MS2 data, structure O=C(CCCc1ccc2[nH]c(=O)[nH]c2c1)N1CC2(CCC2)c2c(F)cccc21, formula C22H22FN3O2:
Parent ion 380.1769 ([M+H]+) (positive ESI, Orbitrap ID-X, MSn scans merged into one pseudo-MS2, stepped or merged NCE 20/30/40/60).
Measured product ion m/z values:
strong (>30%): 147.0552 [C8H7N2O+] 203.0816 [C11H11N2O2+] 203.1178
medium (5-30%): 65.0385 [C5H5+] 92.0494 [C6H6N+] 115.0541 [C9H7+] 124.0556 [C7H7FN+] 126.0913 [C7H12NO+] 130.0651 [C9H8N+] 143.0729 [C10H9N+] 150.0711 [C9H9FN+] 157.0759 [C10H9N2+] 161.0708 [C9H9N2O+] 178.1028 [C11H13FN+] 185.0709 [C11H9N2O+]
